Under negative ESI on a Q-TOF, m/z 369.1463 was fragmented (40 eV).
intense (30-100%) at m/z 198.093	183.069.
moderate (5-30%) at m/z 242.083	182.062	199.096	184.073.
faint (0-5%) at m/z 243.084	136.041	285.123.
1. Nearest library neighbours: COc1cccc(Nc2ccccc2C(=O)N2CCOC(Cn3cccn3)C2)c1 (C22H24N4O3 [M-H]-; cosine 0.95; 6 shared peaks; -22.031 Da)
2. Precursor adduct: [M-H]-
3. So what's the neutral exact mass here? 370.1529
4. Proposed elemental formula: C20H22N2O5
5. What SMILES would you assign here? COc1cccc(Nc2ccccc2C(=O)N2CCOC(CC(=O)O)C2)c1
